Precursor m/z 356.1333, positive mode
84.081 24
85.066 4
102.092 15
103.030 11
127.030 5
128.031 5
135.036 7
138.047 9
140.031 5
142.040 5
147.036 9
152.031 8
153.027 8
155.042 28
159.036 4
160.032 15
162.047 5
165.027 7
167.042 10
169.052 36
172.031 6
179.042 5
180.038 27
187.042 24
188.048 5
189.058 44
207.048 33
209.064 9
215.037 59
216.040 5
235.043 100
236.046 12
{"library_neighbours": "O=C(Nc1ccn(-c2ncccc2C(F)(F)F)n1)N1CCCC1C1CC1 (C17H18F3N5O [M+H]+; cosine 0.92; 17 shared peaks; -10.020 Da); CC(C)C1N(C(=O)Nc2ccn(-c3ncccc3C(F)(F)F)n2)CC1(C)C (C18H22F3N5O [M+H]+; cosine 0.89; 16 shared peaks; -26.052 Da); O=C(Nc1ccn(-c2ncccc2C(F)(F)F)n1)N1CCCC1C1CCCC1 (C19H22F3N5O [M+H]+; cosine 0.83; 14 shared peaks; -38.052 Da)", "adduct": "[M+H]+", "candidate_formulas": "C7H18ClF4N9O (+0.4 ppm), C15H16F3N5O2 (+1.2 ppm), C14H23F2NO5S (-1.3 ppm), C17H17N5O4 (-5.7 ppm), C11H21N3O10 (+9.4 ppm); 73 CHNOPSFCl formulas within 10 ppm", "formula": "C15H16F3N5O2", "smiles": "O=C(Nc1ccn(-c2ncccc2C(F)(F)F)n1)N1CCCC1CO", "name": "2-(hydroxymethyl)-N-{1-[3-(trifluoromethyl)pyridin-2-yl]-1H-pyrazol-3-yl}pyrrolidine-1-carboxamide", "instrument": "Bruker timsTOF Pro 2", "collision_energy": "60 eV", "ccs": "175.5"}
